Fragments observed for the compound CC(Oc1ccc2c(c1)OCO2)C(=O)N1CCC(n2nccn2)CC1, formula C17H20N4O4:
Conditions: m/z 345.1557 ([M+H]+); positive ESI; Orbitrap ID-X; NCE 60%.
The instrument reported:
strong (>30%): 82.065 [C5H8N+] 83.073 [C5H9N+]
medium (5-30%): 56.049 [C3H6N+] 68.049 [C4H6N+] 84.080 [C5H10N+] 107.049 [C7H7O+] 135.044 [C8H7O2+] 165.055 [C9H9O3+]
